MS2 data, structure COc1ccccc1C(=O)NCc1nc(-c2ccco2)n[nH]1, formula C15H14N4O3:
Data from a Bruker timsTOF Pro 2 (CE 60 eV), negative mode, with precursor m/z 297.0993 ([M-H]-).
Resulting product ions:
{"msms": {"93.035": 100, "106.040": 41, "117.046": 19, "134.038": 14, "105.033": 10, "92.015": 7, "68.026": 6, "118.027": 6, "118.030": 3}}
CCS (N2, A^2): 173.1
